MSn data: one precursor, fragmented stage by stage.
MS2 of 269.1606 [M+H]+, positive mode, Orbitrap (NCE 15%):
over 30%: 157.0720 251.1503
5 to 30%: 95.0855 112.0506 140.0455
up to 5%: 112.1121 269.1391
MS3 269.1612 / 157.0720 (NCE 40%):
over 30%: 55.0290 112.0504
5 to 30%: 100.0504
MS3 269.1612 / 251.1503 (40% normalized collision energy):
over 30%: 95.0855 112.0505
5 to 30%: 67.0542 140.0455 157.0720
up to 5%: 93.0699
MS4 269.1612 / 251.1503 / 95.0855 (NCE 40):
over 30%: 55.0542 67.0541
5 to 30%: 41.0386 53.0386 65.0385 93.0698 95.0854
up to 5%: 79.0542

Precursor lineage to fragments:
C12H21N4O3+, minus C7H12O gives C5H9N4O2+
C12H21N4O3+, minus H2O gives C12H19N4O2+, minus C5H8N4O2 gives C7H11+
Empirical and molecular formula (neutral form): C12H20N4O3. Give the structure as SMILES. Cn1cnn(CC(=O)NCC2(O)CCCCC2)c1=O.
